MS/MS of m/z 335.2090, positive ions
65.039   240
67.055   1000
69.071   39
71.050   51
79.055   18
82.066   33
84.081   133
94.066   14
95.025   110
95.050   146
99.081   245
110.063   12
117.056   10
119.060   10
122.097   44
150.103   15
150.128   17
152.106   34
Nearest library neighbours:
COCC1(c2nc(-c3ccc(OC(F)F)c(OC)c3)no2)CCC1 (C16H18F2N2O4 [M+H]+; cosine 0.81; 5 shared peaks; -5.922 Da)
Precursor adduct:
[M+H]+
Molecular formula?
C17H26N4O3
Neutral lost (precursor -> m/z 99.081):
C11H16N4O2
Any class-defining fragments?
84.081 = tetrahydropyridinium (piperidine type)
Name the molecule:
1-{1-[1-(methoxymethyl)cyclobutanecarbonyl]piperidin-3-yl}-N-methyl-1H-pyrazole-3-carboxamide
Putative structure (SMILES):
CNC(=O)c1ccn(C2CCCN(C(=O)C3(COC)CCC3)C2)n1
Instrument:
Bruker timsTOF Pro 2
Energy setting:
60 eV
CCS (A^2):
177.7
